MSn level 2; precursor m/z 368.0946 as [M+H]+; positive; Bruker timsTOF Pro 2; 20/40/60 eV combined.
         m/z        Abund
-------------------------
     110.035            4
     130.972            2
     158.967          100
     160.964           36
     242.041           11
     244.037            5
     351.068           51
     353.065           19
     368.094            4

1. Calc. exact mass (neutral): 367.0870
2. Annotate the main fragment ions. 351.068 C15H16ClN4O2S+, 242.041 C11H13ClNOS+, 158.967 C6H4ClOS+
3. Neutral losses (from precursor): H3N (ammonia) to 351.068
4. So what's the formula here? C15H18ClN5O2S
5. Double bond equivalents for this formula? 9
6. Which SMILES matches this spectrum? c1(C(=O)N2CCC(n3cnc(C(N)=O)c3N)CC2)scc(C)c1Cl
